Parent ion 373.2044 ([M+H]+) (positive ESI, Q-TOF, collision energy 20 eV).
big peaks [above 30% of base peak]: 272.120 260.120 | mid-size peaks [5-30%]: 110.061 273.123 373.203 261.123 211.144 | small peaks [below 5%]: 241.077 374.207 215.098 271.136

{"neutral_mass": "372.1962", "candidate_formulas": "C14H33ClN4O3S (+2.5 ppm), C20H25FN4O2 (+2.6 ppm), C20H30F2O2S (+9.8 ppm); 63 CHNOPSFCl formulas within 10 ppm", "formula": "C20H25FN4O2", "rdbe": "10", "smiles": "CN1C(=O)CC(CNC(=O)C(C)(C)C)C1c1cnn(-c2ccc(F)cc2)c1"}
